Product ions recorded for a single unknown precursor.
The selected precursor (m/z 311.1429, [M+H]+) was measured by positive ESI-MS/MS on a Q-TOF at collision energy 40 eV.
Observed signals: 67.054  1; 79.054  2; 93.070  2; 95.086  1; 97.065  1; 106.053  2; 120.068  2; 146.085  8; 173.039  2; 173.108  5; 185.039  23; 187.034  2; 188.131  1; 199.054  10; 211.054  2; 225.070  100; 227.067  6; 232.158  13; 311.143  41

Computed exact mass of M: 310.1351
Precursor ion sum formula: C15H23N2O3S+
Fragment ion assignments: 232.158 C14H20N2O+; 225.070 C10H13N2O2S+; 199.054 C8H11N2O2S+; 173.108 C11H13N2+; 146.085 C9H10N2+
Interpret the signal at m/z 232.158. C14H20N2O+
To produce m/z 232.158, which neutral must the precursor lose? CH3O2S
State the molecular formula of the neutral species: C15H22N2O3S
What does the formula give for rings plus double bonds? 6
Which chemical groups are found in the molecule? aniline nitrogen, pyridine, pyrrolidine
What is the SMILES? CS(=O)(=O)c1ccc(N2CCCC2C2CCCOC2)nc1
